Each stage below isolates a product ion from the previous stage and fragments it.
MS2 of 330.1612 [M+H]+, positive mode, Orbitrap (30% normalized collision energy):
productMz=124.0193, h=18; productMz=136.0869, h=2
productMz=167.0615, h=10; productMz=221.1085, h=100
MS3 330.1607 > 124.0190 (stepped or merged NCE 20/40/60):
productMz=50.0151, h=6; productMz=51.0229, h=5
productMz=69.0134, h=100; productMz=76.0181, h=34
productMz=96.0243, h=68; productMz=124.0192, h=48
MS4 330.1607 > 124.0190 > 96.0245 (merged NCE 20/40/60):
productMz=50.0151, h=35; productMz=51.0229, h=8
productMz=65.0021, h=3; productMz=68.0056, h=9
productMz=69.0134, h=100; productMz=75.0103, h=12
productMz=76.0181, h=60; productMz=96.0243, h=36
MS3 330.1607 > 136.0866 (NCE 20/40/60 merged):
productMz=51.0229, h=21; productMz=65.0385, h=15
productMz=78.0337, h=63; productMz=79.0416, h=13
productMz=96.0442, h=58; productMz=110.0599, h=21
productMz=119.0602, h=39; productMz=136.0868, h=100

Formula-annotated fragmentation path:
C18H21FN3O2+ -(C12H18N2O)-> C6H3FNO+ -(CO)-> C5H3FN+
formula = C18H20FN3O2
smiles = Cc1cccc(OCC2CCCN(C(=O)c3ccncc3F)C2)n1
